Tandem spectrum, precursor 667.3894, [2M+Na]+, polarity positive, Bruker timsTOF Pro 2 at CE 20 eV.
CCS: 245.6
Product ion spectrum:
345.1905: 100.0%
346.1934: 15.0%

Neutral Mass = 322.2005
Formula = C16H26N4O3
Fragments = 345.1905 C16H26N4NaO3+
